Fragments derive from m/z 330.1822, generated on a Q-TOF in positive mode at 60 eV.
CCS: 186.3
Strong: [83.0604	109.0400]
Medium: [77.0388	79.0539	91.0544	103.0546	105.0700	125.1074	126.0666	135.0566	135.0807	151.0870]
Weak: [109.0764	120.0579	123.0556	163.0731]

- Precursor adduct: [M+H]+
- Main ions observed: 109.0400 C5H5N2O+, 105.0700 C8H9+, 83.0604 C4H7N2+
- The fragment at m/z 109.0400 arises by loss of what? C13H19NO2
- what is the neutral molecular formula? C18H23N3O3
- Index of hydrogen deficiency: 9
- What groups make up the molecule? amide; methoxy; benzene ring; pyrazole
- Structure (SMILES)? c1(OC)ccc2c(c1)OCCC2NC(=O)c1c(C)n[nH]c1C(C)C
